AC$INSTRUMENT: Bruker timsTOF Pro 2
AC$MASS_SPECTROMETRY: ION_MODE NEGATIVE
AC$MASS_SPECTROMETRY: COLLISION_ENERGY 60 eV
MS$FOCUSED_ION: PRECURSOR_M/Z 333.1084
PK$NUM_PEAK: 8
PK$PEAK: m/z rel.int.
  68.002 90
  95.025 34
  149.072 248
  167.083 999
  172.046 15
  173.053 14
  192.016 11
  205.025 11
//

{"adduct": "[M-H]-", "candidate_formulas": "C15H13F3N6 (+0.9 ppm), C17H19FN2O2S (+1.6 ppm), C12H20ClFN6S (+4.2 ppm), C11H18N4O8 (+9.6 ppm); 76 CHNOPSFCl formulas within 10 ppm", "formula": "C17H19FN2O2S", "name": "N-[4-(4-fluorophenyl)-5-methyl-1,3-thiazol-2-yl]-4-hydroxycyclohexane-1-carboxamide", "smiles": "Cc1sc(NC(=O)C2CCC(O)CC2)nc1-c1ccc(F)cc1"}
